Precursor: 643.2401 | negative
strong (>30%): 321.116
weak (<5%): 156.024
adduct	[2M-H]-
formula	C15H16F2N4O2
precursor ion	C30H31F4N8O4-
instrument	Bruker timsTOF Pro 2
collision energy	20 eV
ccs	238.7
